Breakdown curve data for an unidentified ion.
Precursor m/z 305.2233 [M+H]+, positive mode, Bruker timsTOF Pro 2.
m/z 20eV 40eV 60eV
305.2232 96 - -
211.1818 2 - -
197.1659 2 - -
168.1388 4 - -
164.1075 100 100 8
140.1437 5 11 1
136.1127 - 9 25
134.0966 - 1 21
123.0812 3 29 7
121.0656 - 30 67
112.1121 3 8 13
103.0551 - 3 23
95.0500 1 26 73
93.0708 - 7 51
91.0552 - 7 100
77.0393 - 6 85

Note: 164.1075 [C10H14NO+] is the top peak at low CE, replaced by 91.0552 [C7H7+] once the energy is high.
Fragments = 164.1075 C10H14NO+, 140.1437 C9H18N+, 136.1127 C9H14N+, 134.0966 C9H12N+, 123.0812 C8H11O+, 121.0656 C8H9O+, 112.1121 C7H14N+, 103.0551 C8H7+
Formula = C18H28N2O2
Smiles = CC(C(=O)N(C)C1CCCCC1)N1CCCc2occc2C1
Name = N-cyclohexyl-2-{4H,5H,6H,7H,8H-furo[3,2-c]azepin-5-yl}-N-methylpropanamide
